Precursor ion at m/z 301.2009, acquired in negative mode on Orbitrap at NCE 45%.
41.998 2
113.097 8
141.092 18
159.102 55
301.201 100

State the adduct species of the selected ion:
[M-H]-
MONOISOTOPIC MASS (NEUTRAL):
302.2093
Assigned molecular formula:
C16H30O5
Identified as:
Gemcabene
What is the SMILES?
CC(C)(CCCCOCCCCC(C)(C)C(=O)O)C(=O)O
